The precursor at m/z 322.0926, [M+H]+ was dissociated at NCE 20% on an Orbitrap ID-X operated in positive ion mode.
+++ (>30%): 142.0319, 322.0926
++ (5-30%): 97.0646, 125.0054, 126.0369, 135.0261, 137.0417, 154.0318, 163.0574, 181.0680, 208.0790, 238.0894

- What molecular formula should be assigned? C16H19NO2S2
- Peak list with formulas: 181.0680 C10H13OS+; 163.0574 C10H11S+; 154.0318 C7H8NOS+; 142.0319 C6H8NOS+; 126.0369 C6H8NS+
- Suggested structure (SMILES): O=C(Cc1cccs1)NCC1(c2cccs2)CCOCC1
